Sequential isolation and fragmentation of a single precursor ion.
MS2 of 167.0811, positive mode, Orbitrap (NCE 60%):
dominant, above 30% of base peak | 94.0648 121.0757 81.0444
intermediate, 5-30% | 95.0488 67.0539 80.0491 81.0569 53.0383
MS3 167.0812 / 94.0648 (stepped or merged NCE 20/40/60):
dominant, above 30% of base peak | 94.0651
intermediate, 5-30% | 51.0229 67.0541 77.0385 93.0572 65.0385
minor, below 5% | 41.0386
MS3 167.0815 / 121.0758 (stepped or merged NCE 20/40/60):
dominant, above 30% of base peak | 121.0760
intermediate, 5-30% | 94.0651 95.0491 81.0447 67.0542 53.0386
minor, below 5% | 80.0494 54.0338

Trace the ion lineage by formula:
C8H11N2O2+, minus C2H3NO2 gives C6H8N+
C8H11N2O2+, minus CH2O2 gives C7H9N2+
Question: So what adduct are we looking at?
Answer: [M+H]+
Question: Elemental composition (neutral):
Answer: C8H10N2O2
Question: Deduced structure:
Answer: [nH]1ncc2c1CC(C(=O)O)CC2
